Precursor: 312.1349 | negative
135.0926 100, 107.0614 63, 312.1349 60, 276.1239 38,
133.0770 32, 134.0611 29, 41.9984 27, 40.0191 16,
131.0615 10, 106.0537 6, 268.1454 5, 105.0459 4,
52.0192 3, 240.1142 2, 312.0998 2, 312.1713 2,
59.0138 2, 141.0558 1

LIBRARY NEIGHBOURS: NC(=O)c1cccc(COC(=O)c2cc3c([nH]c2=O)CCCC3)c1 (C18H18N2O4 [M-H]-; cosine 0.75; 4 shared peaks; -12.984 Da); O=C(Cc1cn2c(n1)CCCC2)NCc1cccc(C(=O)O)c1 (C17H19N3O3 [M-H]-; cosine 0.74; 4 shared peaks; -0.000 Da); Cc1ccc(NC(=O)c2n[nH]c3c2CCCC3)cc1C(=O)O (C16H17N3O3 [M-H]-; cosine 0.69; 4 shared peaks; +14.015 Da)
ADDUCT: [M-H]-
NEUTRAL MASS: 313.1426
FORMULA: C17H19N3O3
FRAGMENTS: 135.0926 C8H11N2-; 133.0770 C8H9N2-; 107.0614 C6H7N2-
SMILES: c1cc(C(=O)O)ccc1CNC(=O)Cc1cn2c(n1)CCCC2
INSTRUMENT: Orbitrap ID-X, MSn scans merged into one pseudo-MS2
COLLISION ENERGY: merged NCE 20/30/40/60
